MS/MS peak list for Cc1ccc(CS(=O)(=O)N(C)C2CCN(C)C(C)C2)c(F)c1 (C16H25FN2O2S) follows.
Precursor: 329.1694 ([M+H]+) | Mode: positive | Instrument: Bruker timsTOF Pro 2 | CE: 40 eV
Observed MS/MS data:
77.0393 → 0.024; 103.0547 → 0.059 C8H7+; 112.1124 → 0.195 C7H14N+; 123.0608 → 1.000 C8H8F+
